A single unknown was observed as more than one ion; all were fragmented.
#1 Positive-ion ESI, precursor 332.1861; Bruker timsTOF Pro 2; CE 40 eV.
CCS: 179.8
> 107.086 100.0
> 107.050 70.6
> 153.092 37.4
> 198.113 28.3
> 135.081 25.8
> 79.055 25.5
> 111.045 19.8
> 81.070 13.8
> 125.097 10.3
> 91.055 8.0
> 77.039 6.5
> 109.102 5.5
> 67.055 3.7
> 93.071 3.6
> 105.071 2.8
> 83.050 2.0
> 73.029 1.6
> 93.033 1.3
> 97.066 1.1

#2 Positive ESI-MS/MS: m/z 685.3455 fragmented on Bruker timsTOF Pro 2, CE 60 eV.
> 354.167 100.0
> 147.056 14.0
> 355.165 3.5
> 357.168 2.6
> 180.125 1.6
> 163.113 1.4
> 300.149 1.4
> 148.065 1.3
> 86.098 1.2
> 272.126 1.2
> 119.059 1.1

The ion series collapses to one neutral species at 331.1788 from 332.1861 as [M+H]+, 331.1781 from 685.3455 as [2M+Na]+.
1. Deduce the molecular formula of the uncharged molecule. C19H25NO4
2. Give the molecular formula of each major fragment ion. from the [2M+Na]+ precursor, 354.167 C19H25NNaO4+
3. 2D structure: CC(Cc1cccc(O)c1)NC(=O)C12CCC(C(=O)O)(CC1)CC2
